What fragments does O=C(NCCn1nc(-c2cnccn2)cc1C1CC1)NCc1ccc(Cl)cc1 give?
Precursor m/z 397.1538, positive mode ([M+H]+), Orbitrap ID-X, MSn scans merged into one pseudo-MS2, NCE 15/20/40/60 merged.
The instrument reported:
42.0339 81
44.0495 54
70.0286 131
125.0151 196
131.0602 41
159.0664 33
187.0978 130
211.0632 42
213.1135 63
230.1400 149
256.1192 999
397.1535 82
